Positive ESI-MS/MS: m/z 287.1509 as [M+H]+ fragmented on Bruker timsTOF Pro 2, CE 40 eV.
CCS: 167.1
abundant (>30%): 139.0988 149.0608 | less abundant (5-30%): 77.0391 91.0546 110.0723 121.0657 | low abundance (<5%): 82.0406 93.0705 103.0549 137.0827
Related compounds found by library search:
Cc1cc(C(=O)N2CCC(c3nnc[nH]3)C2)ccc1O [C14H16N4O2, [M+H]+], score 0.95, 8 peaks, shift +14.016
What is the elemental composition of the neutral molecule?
C15H18N4O2
Formula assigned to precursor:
C15H19N4O2+
Main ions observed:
149.0608 C9H9O2+, 139.0988 C6H11N4+, 110.0723 C5H8N3+
Which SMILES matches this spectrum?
Cc1ccc(C(=O)N2CCC(c3nnc[nH]3)C2)c(O)c1C
